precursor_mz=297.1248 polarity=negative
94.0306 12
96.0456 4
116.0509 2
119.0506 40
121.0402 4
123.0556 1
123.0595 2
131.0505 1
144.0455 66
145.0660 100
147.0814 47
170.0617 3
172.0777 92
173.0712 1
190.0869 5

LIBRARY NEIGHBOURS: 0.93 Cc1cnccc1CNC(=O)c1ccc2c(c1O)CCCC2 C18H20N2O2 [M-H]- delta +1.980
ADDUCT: [M-H]-
FORMULA: C17H18N2O3
FRAGMENTS: 172.0777 C11H10NO-; 147.0814 C10H11O-; 145.0660 C10H9O-; 144.0455 C9H6NO-; 119.0506 C8H7O-
SMILES: O=C(NCc1ccc(O)nc1)c1ccc2c(c1O)CCCC2
INSTRUMENT: Bruker timsTOF Pro 2
COLLISION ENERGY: 60 eV
CCS: 177.1
